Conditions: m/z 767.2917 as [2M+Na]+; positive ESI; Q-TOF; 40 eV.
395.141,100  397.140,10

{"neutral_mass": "372.1508", "formula": "C20H24N2O3S"}
